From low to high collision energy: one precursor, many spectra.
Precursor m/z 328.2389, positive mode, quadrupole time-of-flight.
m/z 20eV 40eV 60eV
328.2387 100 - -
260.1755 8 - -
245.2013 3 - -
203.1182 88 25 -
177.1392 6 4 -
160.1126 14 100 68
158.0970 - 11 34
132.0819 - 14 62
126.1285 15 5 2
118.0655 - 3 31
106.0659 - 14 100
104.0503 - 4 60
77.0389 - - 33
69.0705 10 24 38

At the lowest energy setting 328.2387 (C20H30N3O+) is the base peak; at the highest, 106.0659 (C7H8N+) is.
Adduct: [M+H]+
Fragments: 203.1182 C12H15N2O+, 160.1126 C11H14N+, 158.0970 C11H12N+, 132.0819 C9H10N+, 126.1285 C8H16N+, 118.0655 C8H8N+, 106.0659 C7H8N+, 104.0503 C7H6N+
Formula: C20H29N3O
Smiles: CC(C1CC1)N(C(=O)NC1CCN(c2ccccc2)CC1)C1CC1
